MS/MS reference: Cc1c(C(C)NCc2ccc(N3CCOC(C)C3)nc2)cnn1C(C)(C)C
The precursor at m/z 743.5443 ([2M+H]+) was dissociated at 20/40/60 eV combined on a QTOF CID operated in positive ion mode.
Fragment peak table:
372.276  100 C21H34N5O+
316.214  39 C17H26N5O+
208.146  4 C11H18N3O+
193.134  12 C11H17N2O+
191.119  12 C11H15N2O+
165.139  30 C10H17N2+
109.077  11 C6H9N2+
CCS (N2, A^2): 274.8
